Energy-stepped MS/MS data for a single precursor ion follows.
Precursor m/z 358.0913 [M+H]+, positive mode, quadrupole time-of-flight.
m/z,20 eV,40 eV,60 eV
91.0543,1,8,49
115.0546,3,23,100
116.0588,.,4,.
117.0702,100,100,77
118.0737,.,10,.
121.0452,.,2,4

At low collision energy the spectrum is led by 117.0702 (C9H9+); at high energy, 115.0546 (C9H7+) takes over.
Q: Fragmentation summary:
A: 117.0702 C9H9+; 115.0546 C9H7+; 91.0543 C7H7+
Q: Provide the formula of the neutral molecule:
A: C19H16FNO3S
Q: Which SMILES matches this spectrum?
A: O=S(=O)(CC=Cc1ccccc1)Cc1coc(-c2ccc(F)cc2)n1
Q: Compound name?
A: 2-(4-fluorophenyl)-4-[(3-phenylprop-2-ene-1-sulfonyl)methyl]-1,3-oxazole
